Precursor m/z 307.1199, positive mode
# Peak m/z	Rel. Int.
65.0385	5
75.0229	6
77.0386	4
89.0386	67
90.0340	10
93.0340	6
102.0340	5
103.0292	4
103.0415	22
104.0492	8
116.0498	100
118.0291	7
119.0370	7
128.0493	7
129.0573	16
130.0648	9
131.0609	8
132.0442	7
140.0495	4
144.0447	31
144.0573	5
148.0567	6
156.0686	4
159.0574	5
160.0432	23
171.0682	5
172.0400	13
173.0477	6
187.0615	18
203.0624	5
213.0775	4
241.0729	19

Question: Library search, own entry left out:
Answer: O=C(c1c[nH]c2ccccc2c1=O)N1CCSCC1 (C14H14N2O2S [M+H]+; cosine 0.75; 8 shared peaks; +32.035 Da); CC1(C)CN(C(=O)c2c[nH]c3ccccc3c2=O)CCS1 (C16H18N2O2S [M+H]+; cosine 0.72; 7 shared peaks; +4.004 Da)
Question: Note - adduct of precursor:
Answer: [M+H-H2O]+
Question: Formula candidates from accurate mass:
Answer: C14H23ClF2N2S (-2.1 ppm), C17H16N4O3 (+2.9 ppm), C12H17ClN8O (+5.6 ppm); 48 CHNOPSFCl formulas within 10 ppm
Question: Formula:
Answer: C17H16N4O3
Question: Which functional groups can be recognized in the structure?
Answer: carboxylic acid; amide; benzene ring
Question: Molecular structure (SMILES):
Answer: O=C(O)C1C2C=CC(C2)C1C(=O)Nc1cccc(-n2ccnn2)c1
Question: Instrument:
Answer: Bruker timsTOF Pro 2
Question: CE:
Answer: 60 eV
Question: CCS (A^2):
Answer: 177.2
